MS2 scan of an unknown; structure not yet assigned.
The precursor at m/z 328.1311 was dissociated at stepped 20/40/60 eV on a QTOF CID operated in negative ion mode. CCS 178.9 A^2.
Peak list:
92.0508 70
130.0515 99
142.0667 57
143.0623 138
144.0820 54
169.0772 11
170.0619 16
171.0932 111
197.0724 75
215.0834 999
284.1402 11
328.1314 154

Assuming [M-H]-, what neutral mass results? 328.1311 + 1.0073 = 329.1384 Da.
How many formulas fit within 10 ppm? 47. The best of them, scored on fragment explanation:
C17H19N3O4 +2.5 ppm, 100%
C11H20N7O3P +5.6 ppm, 100%
C10H16FN9O3 +7.2 ppm, 100%
Coverage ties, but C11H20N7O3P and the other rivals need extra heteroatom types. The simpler C17H19N3O4 is right (+2.5 ppm; RDBE 10).
Fragment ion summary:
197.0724 C12H9N2O-, loss of C5H9NO3
171.0932 C11H11N2-, loss of C6H7NO4
143.0623 C9H7N2-, loss of C8H11NO4
142.0667 C10H8N-, loss of C7H10N2O4
130.0515 C5H8NO3-, loss of C12H10N2O
92.0508 C6H6N-, loss of C11H12N2O4
Pretty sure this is O=C(O)C1COCCN1C(=O)CCc1cnn(-c2ccccc2)c1 - formula checks out as C17H19N3O4.
